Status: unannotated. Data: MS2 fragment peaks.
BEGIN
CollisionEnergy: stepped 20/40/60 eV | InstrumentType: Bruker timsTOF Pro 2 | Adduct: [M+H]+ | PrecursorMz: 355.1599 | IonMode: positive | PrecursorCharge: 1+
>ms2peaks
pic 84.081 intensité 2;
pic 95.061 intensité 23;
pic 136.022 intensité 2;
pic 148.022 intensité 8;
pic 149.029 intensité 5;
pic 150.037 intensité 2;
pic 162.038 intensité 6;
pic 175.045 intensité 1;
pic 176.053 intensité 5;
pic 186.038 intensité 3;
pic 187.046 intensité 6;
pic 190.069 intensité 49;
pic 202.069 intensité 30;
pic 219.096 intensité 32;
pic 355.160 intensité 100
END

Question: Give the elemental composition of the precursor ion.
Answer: C19H23N4OS+
Question: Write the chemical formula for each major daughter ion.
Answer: 219.096 C12H15N2S+; 202.069 C12H12NS+; 190.069 C11H12NS+
Question: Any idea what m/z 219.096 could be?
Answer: C12H15N2S+
Question: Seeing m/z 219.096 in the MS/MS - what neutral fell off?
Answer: C7H8N2O
Question: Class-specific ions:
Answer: 84.081 = tetrahydropyridinium (piperidine type)
Question: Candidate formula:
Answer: C19H22N4OS
Question: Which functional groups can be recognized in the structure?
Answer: amide; benzene ring; piperidine; pyrazole; thiazole
Question: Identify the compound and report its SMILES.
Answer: Cn1cc(CCC(=O)N2CCCC(c3nc4ccccc4s3)C2)cn1
Question: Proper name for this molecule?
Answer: 1-[3-(1,3-benzothiazol-2-yl)piperidin-1-yl]-3-(1-methyl-1H-pyrazol-4-yl)propan-1-one
